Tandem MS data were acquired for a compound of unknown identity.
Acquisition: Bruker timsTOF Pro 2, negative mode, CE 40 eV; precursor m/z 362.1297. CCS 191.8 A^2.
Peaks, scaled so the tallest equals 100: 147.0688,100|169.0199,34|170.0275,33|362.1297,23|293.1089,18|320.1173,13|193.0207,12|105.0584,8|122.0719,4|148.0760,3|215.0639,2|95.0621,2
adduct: [M-H]-
formula: C16H21N5O3S
smiles: CC(=O)Nc1cc(S(=O)(=O)N2CCC(n3cncn3)CC2)ccc1C
